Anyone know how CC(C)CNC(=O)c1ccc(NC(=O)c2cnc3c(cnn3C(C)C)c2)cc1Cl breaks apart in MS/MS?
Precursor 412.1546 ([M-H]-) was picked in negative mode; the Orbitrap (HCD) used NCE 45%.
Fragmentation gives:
# Product m/z,Relative
41.998,0.23
116.014,0.10
118.041,0.04
126.011,1.00
151.990,0.54
159.019,0.05
160.087,0.95
215.082,0.03
251.058,0.22
270.080,0.02
277.108,0.21
313.085,0.13
370.107,0.10
412.154,0.85
